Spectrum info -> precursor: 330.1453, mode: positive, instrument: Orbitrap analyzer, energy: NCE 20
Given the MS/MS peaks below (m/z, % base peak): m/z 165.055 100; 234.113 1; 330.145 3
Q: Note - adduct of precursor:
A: [M+H]+
Q: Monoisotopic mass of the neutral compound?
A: 329.1376
Q: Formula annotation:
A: C17H19N3O4
Q: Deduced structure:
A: COc1ccc(C(=O)N2CCC(Oc3ncccn3)C2)c(OC)c1
